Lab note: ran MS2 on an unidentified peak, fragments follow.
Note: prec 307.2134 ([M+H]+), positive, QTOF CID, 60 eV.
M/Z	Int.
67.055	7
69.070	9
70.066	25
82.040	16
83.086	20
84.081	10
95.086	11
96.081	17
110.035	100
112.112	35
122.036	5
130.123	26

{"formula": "C16H26N4O2", "smiles": "CC(C1CC1)n1cc(NC(=O)N2CCC(C)(CO)CC2)cn1"}
